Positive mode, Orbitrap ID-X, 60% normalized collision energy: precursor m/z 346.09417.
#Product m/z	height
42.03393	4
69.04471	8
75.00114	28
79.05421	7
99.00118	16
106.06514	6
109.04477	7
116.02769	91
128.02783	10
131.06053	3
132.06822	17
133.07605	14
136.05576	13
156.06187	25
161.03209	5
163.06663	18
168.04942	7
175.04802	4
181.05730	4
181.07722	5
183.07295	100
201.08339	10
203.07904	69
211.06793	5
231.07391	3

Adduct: [M+H]+
Formula: C13H14F3N5OS
Smiles: FC(F)(F)c1nn(CC(=O)Nc2nnc(C)s2)c2c1CCCC2
